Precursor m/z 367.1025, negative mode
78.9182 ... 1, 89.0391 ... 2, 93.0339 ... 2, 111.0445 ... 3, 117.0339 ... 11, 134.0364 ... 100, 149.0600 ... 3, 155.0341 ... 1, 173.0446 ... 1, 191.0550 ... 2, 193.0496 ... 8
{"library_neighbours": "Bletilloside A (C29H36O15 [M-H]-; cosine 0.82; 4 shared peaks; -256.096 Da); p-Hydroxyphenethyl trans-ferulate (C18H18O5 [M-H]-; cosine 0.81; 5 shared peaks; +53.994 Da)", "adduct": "[M-H]-", "formula": "C17H20O9", "fragments": "193.0496 C10H9O4-; 149.0600 C9H9O2-; 134.0364 C8H6O2-; 117.0339 C8H5O-", "class": "Organooxygen compounds / Alcohols and polyols", "np_class": "Shikimates and Phenylpropanoids; Phenylpropanoids (C6-C3); Cinnamic acids and derivatives", "smiles": "COc1cc(C=CC(=O)OC2CC(O)(C(=O)O)CC(O)C2O)ccc1O", "name": "3-Feruloylquinic acid", "reported_from": "Coffea canephora, Artemisia annua, Prunus cerasus, Prunus avium, among others", "instrument": "Orbitrap ID-X", "collision_energy": "60% (normalized)"}
